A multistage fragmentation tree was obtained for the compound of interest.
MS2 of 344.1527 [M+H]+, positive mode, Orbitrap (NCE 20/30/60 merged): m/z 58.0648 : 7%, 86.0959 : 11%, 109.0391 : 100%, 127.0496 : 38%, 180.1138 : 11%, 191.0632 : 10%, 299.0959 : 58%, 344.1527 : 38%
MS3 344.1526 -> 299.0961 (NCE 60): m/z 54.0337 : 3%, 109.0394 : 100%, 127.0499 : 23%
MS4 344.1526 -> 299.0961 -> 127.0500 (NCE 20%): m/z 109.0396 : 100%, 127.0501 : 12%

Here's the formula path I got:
C17H22N5OS+ -(C2H7N)-> C15H15N4OS+
{"formula": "C17H21N5OS", "smiles": "CN(C)CCCN(C(=O)c1ccn(C)n1)c1nc2ccccc2s1"}
